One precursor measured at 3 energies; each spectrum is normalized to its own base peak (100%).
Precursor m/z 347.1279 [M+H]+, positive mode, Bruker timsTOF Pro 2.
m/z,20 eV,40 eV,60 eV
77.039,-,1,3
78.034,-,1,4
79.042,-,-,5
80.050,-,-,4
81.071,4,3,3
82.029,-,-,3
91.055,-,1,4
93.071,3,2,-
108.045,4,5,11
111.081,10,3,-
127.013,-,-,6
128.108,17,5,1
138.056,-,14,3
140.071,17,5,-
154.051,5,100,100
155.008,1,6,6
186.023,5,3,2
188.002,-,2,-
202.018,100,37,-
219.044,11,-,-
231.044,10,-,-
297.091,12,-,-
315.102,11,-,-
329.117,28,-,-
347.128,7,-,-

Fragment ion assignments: 329.117 C14H21N2O5S+, 315.102 C13H19N2O5S+, 297.091 C13H17N2O4S+, 231.044 C8H11N2O4S+, 219.044 C7H11N2O4S+, 202.018 C7H8NO4S+, 140.071 C7H10NO2+, 138.056 C7H8NO2+. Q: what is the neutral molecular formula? C14H22N2O6S. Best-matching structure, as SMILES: COC(=O)c1cc(S(=O)(=O)NCC2(CCO)CCOC2)cn1C.
